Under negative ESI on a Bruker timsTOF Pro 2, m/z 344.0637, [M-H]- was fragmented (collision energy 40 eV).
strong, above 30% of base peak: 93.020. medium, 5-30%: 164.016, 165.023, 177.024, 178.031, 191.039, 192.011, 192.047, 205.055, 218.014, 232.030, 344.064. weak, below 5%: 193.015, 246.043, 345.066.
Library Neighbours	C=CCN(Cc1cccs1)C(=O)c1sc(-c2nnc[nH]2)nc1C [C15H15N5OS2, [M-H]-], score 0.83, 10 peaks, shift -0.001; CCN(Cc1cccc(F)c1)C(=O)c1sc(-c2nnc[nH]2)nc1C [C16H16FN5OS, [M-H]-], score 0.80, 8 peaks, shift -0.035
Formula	C15H15N5OS2
Smiles	Cc1nc(-c2nnc[nH]2)sc1C(=O)N(Cc1ccsc1)C1CC1
